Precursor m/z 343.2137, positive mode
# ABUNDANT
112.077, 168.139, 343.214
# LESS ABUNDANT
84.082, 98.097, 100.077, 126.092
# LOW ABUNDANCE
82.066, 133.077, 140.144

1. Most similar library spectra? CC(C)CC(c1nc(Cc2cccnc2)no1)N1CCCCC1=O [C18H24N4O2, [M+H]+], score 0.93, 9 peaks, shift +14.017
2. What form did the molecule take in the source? [M+H]+
3. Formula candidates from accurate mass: C17H31N2O3P (-2.4 ppm), C19H26N4O2 (+2.5 ppm), C11H31ClN8S (-4.9 ppm); 33 CHNOPSFCl formulas within 10 ppm
4. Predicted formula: C19H26N4O2
5. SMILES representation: Cc1cc(C)nc(-c2noc(C(CC(C)C)N3CCCCC3=O)n2)c1
6. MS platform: Bruker timsTOF Pro 2
7. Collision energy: stepped 20/40/60 eV
8. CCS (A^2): 191.0
